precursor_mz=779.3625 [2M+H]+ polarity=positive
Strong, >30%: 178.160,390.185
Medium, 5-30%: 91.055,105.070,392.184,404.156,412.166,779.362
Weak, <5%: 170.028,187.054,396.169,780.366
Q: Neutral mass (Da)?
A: 389.1773
Q: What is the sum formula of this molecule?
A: C20H27N3O3S
Q: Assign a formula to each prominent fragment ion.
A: 390.185 C20H28N3O3S+, 178.160 C12H20N+, 170.028 C7H8NO2S+, 105.070 C8H9+, 91.055 C7H7+
Q: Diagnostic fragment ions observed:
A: 91.055 = benzyl/tropylium
Q: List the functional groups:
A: sulfonamide; urea; benzene ring
Q: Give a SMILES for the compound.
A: CC(C)C(CNC(=O)NCc1cccc(S(N)(=O)=O)c1)Cc1ccccc1
Q: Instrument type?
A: Bruker timsTOF Pro 2
Q: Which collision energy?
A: stepped 20/40/60 eV
Q: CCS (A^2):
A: 264.8
